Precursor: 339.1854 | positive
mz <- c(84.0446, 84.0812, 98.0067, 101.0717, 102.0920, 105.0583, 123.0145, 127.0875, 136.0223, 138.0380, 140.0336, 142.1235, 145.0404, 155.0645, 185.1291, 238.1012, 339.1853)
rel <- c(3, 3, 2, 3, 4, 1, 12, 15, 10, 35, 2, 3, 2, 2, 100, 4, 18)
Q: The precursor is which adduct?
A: [M+H]+
Q: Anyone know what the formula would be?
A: C16H26N4O2S
Q: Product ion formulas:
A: 185.1291 C9H17N2O2+; 138.0380 C7H8NS+; 136.0223 C7H6NS+; 127.0875 C6H11N2O+; 123.0145 C6H5NS+
Q: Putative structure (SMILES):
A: CC(CNC(=O)NC(c1nccs1)C1CC1)N1CCOCC1C
Q: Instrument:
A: Bruker timsTOF Pro 2
Q: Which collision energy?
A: stepped 20/40/60 eV
Q: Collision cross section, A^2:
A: 179.4
